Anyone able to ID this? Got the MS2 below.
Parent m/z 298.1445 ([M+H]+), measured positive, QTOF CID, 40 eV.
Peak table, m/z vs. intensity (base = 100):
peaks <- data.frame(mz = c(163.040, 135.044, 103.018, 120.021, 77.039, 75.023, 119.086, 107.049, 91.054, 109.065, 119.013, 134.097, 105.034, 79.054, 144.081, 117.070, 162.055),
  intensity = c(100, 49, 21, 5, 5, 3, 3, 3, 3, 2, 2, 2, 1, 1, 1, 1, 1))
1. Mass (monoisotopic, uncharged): 297.1365
2. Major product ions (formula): 163.040 C9H7O3+, 135.044 C8H7O2+, 120.021 C7H4O2+, 119.086 C9H11+, 107.049 C7H7O+, 103.018 C7H3O+, 77.039 C6H5+, 75.023 C6H3+
3. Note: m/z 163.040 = C9H7O3+
4. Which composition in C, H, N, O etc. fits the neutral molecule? C18H19NO3
5. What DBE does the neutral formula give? 10
6. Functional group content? ester; amide; methoxy; benzene ring
7. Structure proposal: CCc1cccc(C)c1NC(=O)c1ccc(C(=O)OC)cc1
8. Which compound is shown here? methyl 4-[(2-ethyl-6-methylphenyl)carbamoyl]benzoate
